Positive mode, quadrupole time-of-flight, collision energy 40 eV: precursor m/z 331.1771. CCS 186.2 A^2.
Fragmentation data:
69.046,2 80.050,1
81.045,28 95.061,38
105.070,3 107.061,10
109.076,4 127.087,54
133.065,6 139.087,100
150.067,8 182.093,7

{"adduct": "[M+H]+", "formula": "C17H22N4O3", "smiles": "c1(CNC(=O)NC2COc3ccccc3C2)cnn(CCOC)c1", "name": "1-(3,4-dihydro-2H-1-benzopyran-3-yl)-3-{[1-(2-methoxyethyl)-1H-pyrazol-4-yl]methyl}urea"}
